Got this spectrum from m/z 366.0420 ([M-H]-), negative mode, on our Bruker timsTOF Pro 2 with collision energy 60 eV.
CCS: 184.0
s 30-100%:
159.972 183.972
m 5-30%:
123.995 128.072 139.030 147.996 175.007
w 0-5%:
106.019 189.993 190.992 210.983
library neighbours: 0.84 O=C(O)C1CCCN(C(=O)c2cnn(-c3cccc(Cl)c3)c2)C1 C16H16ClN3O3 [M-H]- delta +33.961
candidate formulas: C16H15Cl2N3O3 (+0.6 ppm), C17H10ClF4N3 (-1.8 ppm), C10H12F6N3O3P (-7.5 ppm), C8H16ClF2N5O5S (-9.8 ppm); 145 CHNOPSFCl formulas within 10 ppm
formula: C16H15Cl2N3O3
precursor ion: C16H14Cl2N3O3-
fragments: 210.983 C9H5Cl2N2-, 175.007 C9H4ClN2-, 139.030 C9H3N2-, 128.072 C6H10NO2-
smiles: O=C(O)C1CCCN(C(=O)c2cnn(-c3ccc(Cl)cc3Cl)c2)C1
